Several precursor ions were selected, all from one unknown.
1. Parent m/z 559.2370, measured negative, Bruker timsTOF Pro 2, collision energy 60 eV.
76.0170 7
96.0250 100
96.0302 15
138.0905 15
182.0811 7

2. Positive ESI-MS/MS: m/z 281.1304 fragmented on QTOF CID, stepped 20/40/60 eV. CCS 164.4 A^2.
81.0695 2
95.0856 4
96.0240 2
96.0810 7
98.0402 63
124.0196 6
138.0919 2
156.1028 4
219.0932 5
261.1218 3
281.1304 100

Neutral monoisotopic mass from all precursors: 280.1221 from 559.2370 as [2M-H]-; 280.1231 from 281.1304 as [M+H]+.
Question: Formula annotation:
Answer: C14H17FN2O3
Question: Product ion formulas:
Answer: from the [M+H]+ precursor, 219.0932 C12H12FN2O+, 124.0196 C6H3FNO+, 98.0402 C5H5FN+, 96.0810 C6H10N+, 95.0856 C7H11+
Question: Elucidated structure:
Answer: O=C(O)CC1CCCN(C(=O)c2ccncc2F)CC1
Question: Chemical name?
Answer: 2-[1-(3-fluoropyridine-4-carbonyl)azepan-4-yl]acetic acid
